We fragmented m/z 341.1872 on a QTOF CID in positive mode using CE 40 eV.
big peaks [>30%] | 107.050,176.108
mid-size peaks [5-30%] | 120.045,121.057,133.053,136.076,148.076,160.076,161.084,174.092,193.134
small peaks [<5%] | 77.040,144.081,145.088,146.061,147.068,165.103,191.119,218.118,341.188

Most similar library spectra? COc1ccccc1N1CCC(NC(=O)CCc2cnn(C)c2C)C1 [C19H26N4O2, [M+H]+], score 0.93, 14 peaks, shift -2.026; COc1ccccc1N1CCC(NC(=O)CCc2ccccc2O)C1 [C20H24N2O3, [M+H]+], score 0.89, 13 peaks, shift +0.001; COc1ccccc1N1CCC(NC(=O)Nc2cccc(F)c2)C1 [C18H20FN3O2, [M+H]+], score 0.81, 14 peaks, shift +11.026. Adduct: [M+H]+. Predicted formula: C20H24N2O3. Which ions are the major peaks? 176.108 C11H14NO+, 161.084 C10H11NO+, 136.076 C8H10NO+, 133.053 C8H7NO+, 107.050 C7H7O+. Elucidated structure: COc1ccccc1N1CCC(NC(=O)CCc2ccc(O)cc2)C1.
